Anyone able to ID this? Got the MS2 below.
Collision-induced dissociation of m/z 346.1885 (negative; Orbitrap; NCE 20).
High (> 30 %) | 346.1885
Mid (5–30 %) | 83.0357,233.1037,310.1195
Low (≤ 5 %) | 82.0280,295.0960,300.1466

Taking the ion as [M-H]-, the neutral mass is 346.1885 + 1.0073 = 347.1958 Da.
My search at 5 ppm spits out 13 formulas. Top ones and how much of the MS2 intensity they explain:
C17H25N5O3 +0.1 ppm, 49%
C15H27F2N5S +0.7 ppm, 33%
C12H26ClN9O +2.6 ppm, 49%
C11H26N9O2P +3.1 ppm, 49%
C14H26FN5O4 -3.2 ppm, 33%
Rather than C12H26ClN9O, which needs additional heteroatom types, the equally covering C17H25N5O3 is selected (+0.1 ppm, RDBE 8).
Taking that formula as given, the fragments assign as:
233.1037 C11H13N4O2-, loss of C6H11NO
83.0357 C2H3N4-, loss of C15H21NO3
82.0280 C2H2N4-, loss of C15H22NO3
The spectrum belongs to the C17H25N5O3 compound CCOc1cc(CNc2ncn[nH]2)ccc1OCC(=O)NC(C)(C)C.
